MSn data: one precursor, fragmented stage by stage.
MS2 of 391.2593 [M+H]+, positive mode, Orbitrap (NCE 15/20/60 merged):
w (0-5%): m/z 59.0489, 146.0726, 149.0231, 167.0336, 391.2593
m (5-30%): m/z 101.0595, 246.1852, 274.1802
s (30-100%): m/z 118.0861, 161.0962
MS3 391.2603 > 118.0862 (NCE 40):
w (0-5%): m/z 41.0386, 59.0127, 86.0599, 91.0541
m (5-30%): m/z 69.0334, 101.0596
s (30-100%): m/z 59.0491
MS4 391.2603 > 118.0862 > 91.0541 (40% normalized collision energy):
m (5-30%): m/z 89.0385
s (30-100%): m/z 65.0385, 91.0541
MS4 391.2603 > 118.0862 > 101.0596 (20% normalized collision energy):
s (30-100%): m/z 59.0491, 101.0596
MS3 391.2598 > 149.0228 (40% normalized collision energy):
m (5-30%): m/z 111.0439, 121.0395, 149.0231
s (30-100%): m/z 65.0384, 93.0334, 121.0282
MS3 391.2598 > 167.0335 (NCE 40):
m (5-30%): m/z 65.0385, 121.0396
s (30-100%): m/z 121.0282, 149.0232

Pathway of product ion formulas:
C22H35N2O4+ -(C17H23NO2)-> C5H12NO2+ -(H3N)-> C5H9O2+
Molecular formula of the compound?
C22H34N2O4
Can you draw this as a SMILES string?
CC(C)CC(NC(=O)c1ccc(C(C)(C)C)cc1)C(=O)NCCCC(=O)OC
